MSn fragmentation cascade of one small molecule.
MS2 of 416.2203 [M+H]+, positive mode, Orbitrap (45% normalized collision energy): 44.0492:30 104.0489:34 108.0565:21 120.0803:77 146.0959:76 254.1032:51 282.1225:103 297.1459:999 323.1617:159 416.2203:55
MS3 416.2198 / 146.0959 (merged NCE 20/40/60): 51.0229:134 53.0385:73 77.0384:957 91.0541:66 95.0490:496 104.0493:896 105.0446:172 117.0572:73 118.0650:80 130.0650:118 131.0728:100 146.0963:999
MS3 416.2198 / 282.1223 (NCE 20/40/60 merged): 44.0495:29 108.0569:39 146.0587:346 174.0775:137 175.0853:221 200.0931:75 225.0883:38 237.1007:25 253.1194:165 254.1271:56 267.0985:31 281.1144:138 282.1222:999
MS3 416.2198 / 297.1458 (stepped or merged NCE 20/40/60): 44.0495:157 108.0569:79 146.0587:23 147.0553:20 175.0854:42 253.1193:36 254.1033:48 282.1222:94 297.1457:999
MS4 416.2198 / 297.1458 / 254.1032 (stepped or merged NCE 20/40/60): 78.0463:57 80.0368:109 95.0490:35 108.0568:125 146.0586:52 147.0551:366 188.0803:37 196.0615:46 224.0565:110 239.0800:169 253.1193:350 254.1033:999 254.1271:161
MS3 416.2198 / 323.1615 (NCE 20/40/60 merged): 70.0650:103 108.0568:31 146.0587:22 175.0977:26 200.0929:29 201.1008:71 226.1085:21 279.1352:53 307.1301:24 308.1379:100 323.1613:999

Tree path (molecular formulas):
C23H26N7O+, minus C13H14N6O gives C10H12N+
C23H26N7O+, minus C9H12N gives C14H14N6O+
C23H26N7O+, minus C8H9N gives C15H17N6O+, minus C2H5N gives C13H12N5O+
C23H26N7O+, minus C6H7N gives C17H19N6O+
1. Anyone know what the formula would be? C23H25N7O
2. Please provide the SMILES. c1ccc(N2CCN(c3nc(Nc4ccc(OC)cc4)nc4c3cnn4C)CC2)cc1
